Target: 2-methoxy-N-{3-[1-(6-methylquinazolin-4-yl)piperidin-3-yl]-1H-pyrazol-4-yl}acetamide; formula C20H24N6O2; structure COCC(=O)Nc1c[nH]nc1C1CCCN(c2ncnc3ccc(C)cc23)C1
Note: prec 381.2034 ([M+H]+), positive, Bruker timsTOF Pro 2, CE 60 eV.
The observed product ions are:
#mass,int,annotation
172.0872,1.00,C10H10N3+
160.0872,0.82,C9H10N3+
143.0609,0.72,C9H7N2+
145.0762,0.34,C9H9N2+
157.0638,0.31,
184.0877,0.27,C11H10N3+
186.1027,0.23,C11H12N3+
134.0742,0.20,
162.1027,0.18,C9H12N3+
108.0557,0.17,C5H6N3+
133.0765,0.16,C8H9N2+
118.0651,0.16,C8H8N+
147.0813,0.16,
159.0854,0.15,
120.0615,0.15,
146.0749,0.12,
135.0917,0.12,C8H11N2+
121.0721,0.11,
116.0498,0.11,C8H6N+
